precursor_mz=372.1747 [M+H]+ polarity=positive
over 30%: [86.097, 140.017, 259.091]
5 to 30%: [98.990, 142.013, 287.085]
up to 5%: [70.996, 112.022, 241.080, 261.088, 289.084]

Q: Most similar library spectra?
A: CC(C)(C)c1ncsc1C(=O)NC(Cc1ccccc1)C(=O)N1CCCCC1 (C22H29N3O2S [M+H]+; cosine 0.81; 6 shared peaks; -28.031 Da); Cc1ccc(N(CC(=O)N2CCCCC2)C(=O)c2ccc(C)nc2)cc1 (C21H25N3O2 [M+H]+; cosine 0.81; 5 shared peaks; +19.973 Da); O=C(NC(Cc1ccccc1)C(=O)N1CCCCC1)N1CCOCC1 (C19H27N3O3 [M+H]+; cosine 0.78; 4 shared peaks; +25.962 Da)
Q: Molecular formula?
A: C20H25N3O2S
Q: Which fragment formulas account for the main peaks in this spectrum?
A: 259.091 C14H15N2OS+; 140.017 C6H6NOS+; 86.097 C5H12N+
Q: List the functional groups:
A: amide; benzene ring; piperidine; thiazole
Q: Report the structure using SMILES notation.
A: Cc1nc(C(=O)NC(Cc2ccccc2)C(=O)N2CCCCC2)c(C)s1
Q: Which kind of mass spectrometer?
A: Bruker timsTOF Pro 2
Q: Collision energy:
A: 20/40/60 eV combined
Q: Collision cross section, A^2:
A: 190.1
